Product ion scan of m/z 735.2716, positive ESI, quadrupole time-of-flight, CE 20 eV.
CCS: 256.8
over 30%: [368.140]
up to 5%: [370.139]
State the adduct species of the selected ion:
[2M+H]+
What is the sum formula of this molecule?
C15H21N5O4S
